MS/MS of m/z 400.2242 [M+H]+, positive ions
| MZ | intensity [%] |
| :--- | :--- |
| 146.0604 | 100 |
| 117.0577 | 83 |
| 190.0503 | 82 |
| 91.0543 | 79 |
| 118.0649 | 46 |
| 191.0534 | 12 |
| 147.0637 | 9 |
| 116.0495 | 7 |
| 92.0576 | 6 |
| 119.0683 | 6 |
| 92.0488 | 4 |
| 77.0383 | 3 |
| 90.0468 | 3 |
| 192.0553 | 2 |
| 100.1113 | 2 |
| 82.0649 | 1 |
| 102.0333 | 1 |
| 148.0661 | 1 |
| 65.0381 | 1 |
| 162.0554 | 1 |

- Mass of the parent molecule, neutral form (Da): 399.2158
- Molecular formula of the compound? C22H29N3O4
- Assign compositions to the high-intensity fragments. 190.0503 C10H8NO3+, 146.0604 C9H8NO+, 118.0649 C8H8N+, 117.0577 C8H7N+, 116.0495 C8H6N+, 92.0488 C6H6N+, 77.0383 C6H5+
- Rings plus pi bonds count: 10
- Give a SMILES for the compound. O=C(c1ccc(N2CCOC2=O)cc1)N1CCC(C(=O)N2CCCCCC2)CC1
- Instrument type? Bruker timsTOF Pro 2
- CE: 60 eV
- Collision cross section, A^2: 203.7
